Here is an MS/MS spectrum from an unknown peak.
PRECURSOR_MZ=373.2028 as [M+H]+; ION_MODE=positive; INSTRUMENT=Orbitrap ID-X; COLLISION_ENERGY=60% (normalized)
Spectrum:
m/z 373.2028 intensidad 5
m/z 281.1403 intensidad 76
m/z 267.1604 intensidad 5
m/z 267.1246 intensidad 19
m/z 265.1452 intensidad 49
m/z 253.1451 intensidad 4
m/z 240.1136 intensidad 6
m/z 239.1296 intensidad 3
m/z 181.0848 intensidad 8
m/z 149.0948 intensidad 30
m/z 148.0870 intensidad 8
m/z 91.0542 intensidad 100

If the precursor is [M+H]+, then M = 373.2028 - 1.0073 = 372.1955 Da.
Even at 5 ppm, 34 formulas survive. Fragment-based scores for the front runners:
C15H26ClFN8 +0.6 ppm, 95%
C23H24N4O +1.4 ppm, 97%
C20H25FN4O2 -1.7 ppm, 100%
C13H22F2N10O +2.4 ppm, 97%
Equal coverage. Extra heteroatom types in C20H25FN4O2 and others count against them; C23H24N4O stands (+1.4 ppm, RDBE 14).
MS2 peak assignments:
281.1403 C16H17N4O+, loss of toluene (C7H8)
267.1246 C15H15N4O+, loss of C8H10
265.1452 C16H17N4+, loss of C7H8O
149.0948 C8H11N3+, loss of C15H14NO
91.0542 C7H7+, loss of C16H18N4O; benzyl/tropylium
The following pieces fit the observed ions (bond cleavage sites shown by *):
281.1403 *Nc1nc(N2CCOc3ccccc32)nc2c1CCCC2
265.1452 *CN(*)c1nc2c(c(NCc3ccccc3)n1)CCCC2
149.0948 *Nc1nc(*)nc2c1CCCC2
91.0542 *Cc1ccccc1
Record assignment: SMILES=c1ccc(CNc2nc(N3CCOc4ccccc43)nc3c2CCCC3)cc1; formula=C23H24N4O
Alternative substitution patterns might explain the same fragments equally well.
